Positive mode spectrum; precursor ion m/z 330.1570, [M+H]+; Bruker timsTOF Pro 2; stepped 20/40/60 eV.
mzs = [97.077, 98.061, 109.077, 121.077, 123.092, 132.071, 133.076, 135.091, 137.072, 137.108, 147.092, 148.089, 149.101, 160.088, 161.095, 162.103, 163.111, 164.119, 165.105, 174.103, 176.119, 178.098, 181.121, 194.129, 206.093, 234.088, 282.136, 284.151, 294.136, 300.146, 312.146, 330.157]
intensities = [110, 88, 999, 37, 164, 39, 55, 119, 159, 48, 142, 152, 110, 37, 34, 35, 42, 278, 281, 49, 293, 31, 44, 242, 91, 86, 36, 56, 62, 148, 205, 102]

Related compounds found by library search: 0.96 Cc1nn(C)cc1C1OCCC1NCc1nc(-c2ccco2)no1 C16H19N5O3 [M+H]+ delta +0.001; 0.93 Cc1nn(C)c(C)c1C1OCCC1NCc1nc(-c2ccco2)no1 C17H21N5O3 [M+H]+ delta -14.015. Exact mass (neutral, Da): 329.1488. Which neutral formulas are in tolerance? C15H27Cl2F2N (+2.6 ppm), C16H19N5O3 (+2.8 ppm), C12H24FNO8 (+3.4 ppm); 39 CHNOPSFCl formulas within 10 ppm. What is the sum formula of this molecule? C16H19N5O3. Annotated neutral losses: H2O (water) to 312.146. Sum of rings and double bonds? 10. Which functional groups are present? secondary amine; furan; pyrazole. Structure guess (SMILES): Cc1c(C2OCCC2NCc2nc(-c3ccco3)no2)cnn1C. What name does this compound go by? (2R,3S)-2-(1,5-dimethyl-1H-pyrazol-4-yl)-N-{[3-(furan-2-yl)-1,2,4-oxadiazol-5-yl]methyl}oxolan-3-amine.
